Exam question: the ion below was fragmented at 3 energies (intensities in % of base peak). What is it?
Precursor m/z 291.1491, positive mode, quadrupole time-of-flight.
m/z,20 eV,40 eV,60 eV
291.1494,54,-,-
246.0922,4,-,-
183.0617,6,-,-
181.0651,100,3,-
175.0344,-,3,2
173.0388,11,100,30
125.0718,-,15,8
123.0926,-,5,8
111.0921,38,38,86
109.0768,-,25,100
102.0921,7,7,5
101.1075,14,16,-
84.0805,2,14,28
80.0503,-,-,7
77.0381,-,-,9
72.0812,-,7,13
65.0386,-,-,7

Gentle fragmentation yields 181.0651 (C5H13N2O3S+) as the main ion, while stronger fragmentation makes 109.0768 (C6H9N2+) the main ion.
Question: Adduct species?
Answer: [M+H]+
Question: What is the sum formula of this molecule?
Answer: C11H22N4O3S
Question: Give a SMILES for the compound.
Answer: Cc1nn(C)c(C)c1S(=O)(=O)NC(CO)CN(C)C
